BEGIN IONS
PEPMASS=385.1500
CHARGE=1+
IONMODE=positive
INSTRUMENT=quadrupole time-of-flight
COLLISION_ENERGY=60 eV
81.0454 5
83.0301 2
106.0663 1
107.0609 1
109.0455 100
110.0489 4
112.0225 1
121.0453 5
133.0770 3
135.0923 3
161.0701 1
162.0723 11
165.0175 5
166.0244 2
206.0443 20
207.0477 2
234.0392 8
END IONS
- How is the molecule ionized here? [M+H]+
- Which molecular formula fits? C20H21FN4OS
- Candidate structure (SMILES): Cc1nc(Cc2ccc(F)cc2)sc1C(=O)N1CCCC(c2ccn[nH]2)C1
